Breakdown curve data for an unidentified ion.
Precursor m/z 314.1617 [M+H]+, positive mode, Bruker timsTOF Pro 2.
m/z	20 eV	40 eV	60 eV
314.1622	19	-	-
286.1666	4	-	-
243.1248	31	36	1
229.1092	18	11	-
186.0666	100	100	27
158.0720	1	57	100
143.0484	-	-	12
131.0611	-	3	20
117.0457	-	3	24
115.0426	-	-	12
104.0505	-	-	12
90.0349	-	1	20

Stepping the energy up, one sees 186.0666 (C10H8N3O+) lose its lead to 158.0720 (C9H8N3+).
1. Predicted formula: C16H19N5O2
2. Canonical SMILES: CC1C(=O)N(C)CCN1C(=O)c1ccc(-c2ncn(C)n2)cc1
3. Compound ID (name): 1,3-dimethyl-4-[4-(1-methyl-1H-1,2,4-triazol-3-yl)benzoyl]piperazin-2-one
